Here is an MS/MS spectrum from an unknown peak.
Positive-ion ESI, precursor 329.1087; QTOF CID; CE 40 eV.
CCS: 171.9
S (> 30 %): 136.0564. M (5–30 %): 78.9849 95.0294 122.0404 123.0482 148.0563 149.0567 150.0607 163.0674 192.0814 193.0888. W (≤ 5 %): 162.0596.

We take [M+H]+, so the intact neutral weighs 329.1087 - 1.0073 = 328.1014 Da.
Accurate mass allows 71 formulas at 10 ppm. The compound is C13H17FN4O3S (+2.7 ppm, 7 rings plus double bonds).
The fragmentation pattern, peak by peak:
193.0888 C9H10FN4+, loss of C4H8O3S
95.0294 C6H4F+, loss of C7H14N4O3S
78.9849 CH3O2S+, loss of C12H15FN4O
Substructures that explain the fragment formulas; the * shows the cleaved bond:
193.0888 *Nc1nnn(-c2ccc(F)cc2)c1C
95.0294 *c1ccc(F)cc1
78.9849 *CS(*)(=O)=O
Spectrum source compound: COC(C)CS(=O)(=O)Nc1nnn(-c2ccc(F)cc2)c1C, C13H17FN4O3S.
